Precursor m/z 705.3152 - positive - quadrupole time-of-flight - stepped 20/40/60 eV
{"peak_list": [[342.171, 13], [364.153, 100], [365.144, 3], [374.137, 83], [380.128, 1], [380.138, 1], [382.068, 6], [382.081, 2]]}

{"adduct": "[2M+Na]+", "formula": "C20H23NO4", "fragments": "364.153 C20H23NNaO4+", "rdbe": "10"}
